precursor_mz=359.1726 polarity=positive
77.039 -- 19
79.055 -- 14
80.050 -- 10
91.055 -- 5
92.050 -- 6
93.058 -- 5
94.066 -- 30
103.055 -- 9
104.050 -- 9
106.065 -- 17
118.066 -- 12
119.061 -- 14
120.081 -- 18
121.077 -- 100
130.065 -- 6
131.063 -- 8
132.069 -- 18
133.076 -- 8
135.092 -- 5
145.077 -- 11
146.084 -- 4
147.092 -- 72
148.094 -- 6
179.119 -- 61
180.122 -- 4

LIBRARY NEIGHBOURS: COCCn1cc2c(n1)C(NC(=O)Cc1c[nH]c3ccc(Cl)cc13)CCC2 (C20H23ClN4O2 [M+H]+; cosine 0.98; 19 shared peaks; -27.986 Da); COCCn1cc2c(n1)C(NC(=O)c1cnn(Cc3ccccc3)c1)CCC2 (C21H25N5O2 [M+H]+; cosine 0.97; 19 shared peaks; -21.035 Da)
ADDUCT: [M+H]+
NEUTRAL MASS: 358.1641
FORMULA: C18H22N4O4
FRAGMENTS: 179.119 C10H15N2O+, 147.092 C9H11N2+, 121.077 C7H9N2+
SMILES: COCCn1cc2c(n1)C(NC(=O)c1ccc(C(=O)O)c(C)n1)CCC2
INSTRUMENT: Bruker timsTOF Pro 2
COLLISION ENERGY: 60 eV
